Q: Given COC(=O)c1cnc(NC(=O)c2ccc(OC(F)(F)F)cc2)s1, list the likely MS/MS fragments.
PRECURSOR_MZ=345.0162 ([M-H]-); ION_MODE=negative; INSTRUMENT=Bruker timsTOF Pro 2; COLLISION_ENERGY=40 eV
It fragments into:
above 30% of base peak	229.023
5-30%	84.991 [CF3O-], 128.989 [C4H3NO2S-], 156.000 [C5H4N2O2S-], 345.017 [C13H8F3N2O4S-]
below 5%	97.995 [C3H2N2S-], 286.003 [C11H5F3N2O2S-]
CCS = 173.2
